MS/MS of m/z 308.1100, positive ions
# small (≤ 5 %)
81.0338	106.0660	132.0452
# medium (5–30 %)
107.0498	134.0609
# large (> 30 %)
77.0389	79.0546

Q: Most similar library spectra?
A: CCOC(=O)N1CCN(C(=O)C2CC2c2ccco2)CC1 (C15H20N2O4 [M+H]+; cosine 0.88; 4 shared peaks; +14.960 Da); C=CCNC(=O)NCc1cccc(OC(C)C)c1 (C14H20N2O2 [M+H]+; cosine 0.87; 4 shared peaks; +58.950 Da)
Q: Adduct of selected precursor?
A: [M+H]+
Q: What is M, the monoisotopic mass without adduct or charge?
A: 307.1020
Q: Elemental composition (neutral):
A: C16H15F2NO3
Q: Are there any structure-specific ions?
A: 77.0389 = phenyl
Q: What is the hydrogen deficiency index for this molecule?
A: 9
Q: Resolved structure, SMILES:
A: Cc1cccc(OC(F)F)c1NC(=O)C1CC1c1ccco1
Q: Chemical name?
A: N-[2-(difluoromethoxy)-6-methylphenyl]-2-(furan-2-yl)cyclopropane-1-carboxamide
Q: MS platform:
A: Bruker timsTOF Pro 2
Q: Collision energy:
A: 60 eV
Q: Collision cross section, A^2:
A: 162.0
